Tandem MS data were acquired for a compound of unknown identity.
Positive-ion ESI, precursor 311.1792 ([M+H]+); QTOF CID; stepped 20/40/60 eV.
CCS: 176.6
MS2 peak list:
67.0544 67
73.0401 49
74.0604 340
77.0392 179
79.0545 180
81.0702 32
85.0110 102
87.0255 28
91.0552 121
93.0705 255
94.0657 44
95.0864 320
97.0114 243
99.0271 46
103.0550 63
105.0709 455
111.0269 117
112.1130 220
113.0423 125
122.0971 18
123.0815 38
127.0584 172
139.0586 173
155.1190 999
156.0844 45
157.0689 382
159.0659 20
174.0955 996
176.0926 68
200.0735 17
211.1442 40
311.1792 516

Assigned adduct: [M+H]+. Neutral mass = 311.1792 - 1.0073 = 310.1719 Da.
25 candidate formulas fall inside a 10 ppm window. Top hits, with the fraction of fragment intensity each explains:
C16H26N2O2S +1.4 ppm, 99%
C13H24F2N2O4 +4.9 ppm, 76%
C9H23FN8OS +6.3 ppm, 86%
We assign C16H26N2O2S, which fits the MS/MS peaks best (+1.4 ppm; RDBE = 5).
Explained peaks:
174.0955 C8H16NOS+, loss of C8H11NO
157.0689 C8H13OS+, loss of C8H14N2O
155.1190 C8H15N2O+, loss of C8H12OS
105.0709 C8H9+, loss of C8H18N2O2S
74.0604 C3H8NO+, loss of C13H19NOS
In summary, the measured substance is O=C(NCC1CC=CCC1)NC1CCOC2(CCSC2)C1, of composition C16H26N2O2S.
Spatial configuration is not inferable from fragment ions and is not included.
